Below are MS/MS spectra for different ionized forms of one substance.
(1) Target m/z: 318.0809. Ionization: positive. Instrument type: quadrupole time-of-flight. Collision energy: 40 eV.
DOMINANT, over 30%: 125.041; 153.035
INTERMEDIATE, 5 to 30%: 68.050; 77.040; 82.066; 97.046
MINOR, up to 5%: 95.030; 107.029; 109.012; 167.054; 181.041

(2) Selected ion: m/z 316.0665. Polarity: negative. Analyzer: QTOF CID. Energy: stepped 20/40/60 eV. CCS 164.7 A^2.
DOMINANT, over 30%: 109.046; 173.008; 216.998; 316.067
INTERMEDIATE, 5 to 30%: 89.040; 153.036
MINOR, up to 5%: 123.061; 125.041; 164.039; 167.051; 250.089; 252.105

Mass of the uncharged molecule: 317.0736 from 318.0809 as [M+H]+; 317.0738 from 316.0665 as [M-H]-.
- Formula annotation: C13H16FNO5S
- Peak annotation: from the [M-H]- precursor, 216.998 C8H6FO4S-, 173.008 C7H6FO2S-, 153.036 C8H6FO2-, 109.046 C7H6F-, 89.040 C7H5-
- Library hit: 3-[(3-ethyl-3-hydroxyazetidin-1-yl)sulfonyl]-5-fluoro-4-methylbenzoic acid
- Structure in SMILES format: c1c(C(=O)O)cc(F)c(C)c1S(=O)(=O)N1CC(O)(CC)C1
